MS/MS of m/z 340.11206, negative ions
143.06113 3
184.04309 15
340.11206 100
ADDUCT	[M-H]-
NEUTRAL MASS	341.1198
CANDIDATE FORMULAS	C10H20F5N3O2S (-0.9 ppm), C18H19N3O2S (-1.4 ppm), C10H21ClFN7OS (-2.2 ppm), C13H19F4N3OS (+2.5 ppm); 33 CHNOPSFCl formulas within 5 ppm
FORMULA	C18H19N3O2S
FRAGMENTS	184.04309 C8H10NO2S-
GROUPS	sulfonamide; benzene ring; imidazole
SMILES	S(=O)(=O)(c1cc(C)ccc1C)N1CC(c2nc3ccccc3[nH]2)C1
INSTRUMENT	Orbitrap ID-X
COLLISION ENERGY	20% (normalized)
